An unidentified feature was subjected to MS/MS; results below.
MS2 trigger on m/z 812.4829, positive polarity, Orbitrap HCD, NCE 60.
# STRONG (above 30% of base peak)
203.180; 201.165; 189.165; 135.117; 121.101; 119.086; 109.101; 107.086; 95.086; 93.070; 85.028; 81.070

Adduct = [M+NH4]+
Formula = C42H66O14
Class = Prenol lipids
Smiles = C1CC(C)(C)CC2C3=CCC4C5(C)CCC(OC6OC(C(=O)O)C(O)C(O)C6OC6OC(CO)C(O)C(O)C6O)C(C)(C)C5CCC4(C)C3(C)CCC12C(=O)O
Name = Zingibroside R1
Main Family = Araliaceae
